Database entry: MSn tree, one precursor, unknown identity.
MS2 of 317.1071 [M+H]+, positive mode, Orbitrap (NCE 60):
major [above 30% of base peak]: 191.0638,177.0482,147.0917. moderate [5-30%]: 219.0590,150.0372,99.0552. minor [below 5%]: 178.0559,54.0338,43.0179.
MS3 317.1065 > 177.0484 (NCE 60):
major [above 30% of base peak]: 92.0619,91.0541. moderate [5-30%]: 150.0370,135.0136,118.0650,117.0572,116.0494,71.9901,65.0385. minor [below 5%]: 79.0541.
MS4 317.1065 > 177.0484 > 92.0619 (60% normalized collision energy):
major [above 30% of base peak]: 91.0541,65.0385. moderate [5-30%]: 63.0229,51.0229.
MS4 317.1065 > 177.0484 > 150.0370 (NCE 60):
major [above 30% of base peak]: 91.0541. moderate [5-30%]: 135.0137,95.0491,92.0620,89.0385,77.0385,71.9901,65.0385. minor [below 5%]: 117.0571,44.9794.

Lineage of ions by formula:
C15H17N4O2S+ -(C6H8N2O2)-> C9H9N2S+ -(CHN)-> C8H8NS+
1. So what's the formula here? C15H16N4O2S
2. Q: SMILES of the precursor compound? Cc1cc(NC(=O)CSc2nc3cc(C)c(C)cc3[nH]2)no1
